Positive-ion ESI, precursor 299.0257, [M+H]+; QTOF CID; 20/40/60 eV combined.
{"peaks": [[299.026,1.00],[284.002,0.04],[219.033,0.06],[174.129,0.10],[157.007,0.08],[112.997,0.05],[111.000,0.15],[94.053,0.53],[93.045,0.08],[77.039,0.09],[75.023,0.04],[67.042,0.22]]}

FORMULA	C12H11ClN2O3S
GROUPS	methoxy; aniline nitrogen; sulfonamide; benzene ring; pyridine; aryl chloride
SMILES	COc1ccc(Cl)cc1S(=O)(=O)Nc1ccncc1
NAME	5-chloro-2-methoxy-N-(pyridin-4-yl)benzene-1-sulfonamide
